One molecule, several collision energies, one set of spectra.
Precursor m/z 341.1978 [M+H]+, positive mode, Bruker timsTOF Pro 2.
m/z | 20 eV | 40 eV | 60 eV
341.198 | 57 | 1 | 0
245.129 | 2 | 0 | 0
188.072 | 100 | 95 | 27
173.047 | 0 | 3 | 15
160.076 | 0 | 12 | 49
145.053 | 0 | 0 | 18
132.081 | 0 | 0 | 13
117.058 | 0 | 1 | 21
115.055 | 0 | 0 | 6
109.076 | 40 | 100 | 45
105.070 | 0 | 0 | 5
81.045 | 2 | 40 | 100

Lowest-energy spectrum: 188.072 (C11H10NO2+) on top. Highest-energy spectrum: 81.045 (C4H5N2+) on top.
FORMULA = C19H24N4O2
SMILES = CCN(Cc1cnn(CC)c1)C(=O)c1ccc2c(c1)C(C)(C)C(=O)N2
